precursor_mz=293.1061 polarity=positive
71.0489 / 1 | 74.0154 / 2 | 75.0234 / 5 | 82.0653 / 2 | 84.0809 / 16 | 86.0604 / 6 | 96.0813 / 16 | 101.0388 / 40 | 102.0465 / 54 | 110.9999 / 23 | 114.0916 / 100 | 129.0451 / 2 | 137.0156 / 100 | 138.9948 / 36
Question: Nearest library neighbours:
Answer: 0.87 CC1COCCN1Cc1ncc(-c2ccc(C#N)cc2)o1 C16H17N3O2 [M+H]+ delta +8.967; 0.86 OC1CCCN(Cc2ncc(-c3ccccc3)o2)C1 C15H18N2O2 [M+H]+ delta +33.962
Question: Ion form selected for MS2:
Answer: [M+H]+
Question: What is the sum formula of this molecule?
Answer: C15H17ClN2O2
Question: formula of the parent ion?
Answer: C15H18ClN2O2+
Question: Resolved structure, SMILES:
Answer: OC1CCCN(Cc2ncc(-c3ccc(Cl)cc3)o2)C1
Question: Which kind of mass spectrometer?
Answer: Bruker timsTOF Pro 2
Question: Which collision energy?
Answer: 60 eV
Question: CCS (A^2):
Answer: 174.0
